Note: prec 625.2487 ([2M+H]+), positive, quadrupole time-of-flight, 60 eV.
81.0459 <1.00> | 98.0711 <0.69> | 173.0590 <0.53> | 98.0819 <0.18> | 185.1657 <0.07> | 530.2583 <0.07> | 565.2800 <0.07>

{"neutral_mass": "312.1198", "formula": "C14H15F3N4O", "rdbe": "8", "smiles": "Cc1cc(C(F)(F)F)ccc1CNC(=O)NCc1cc[nH]n1"}
